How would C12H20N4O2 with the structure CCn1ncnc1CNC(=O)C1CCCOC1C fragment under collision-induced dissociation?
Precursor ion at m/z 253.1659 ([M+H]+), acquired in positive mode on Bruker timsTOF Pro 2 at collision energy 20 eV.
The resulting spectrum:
s [30-100%]: 99.081, 127.098, 253.167
m [5-30%]: 110.072, 235.156
w [0-5%]: 98.072, 209.140
CCS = 158.0
